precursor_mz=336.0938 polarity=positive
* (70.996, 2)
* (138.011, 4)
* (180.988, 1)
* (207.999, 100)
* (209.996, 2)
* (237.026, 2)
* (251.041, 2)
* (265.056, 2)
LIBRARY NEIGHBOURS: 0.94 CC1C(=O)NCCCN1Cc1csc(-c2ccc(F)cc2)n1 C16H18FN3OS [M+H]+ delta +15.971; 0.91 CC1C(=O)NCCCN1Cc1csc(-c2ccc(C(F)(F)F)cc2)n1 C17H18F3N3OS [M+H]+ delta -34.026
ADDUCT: [M+H]+
NEUTRAL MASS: 335.0859
FORMULA: C16H18ClN3OS
NAME: 4-{[2-(4-chlorophenyl)-1,3-thiazol-4-yl]methyl}-3-methyl-1,4-diazepan-2-one
SMILES: CC1C(=O)NCCCN1Cc1csc(-c2ccc(Cl)cc2)n1
INSTRUMENT: Bruker timsTOF Pro 2
COLLISION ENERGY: 40 eV
CCS: 175.6
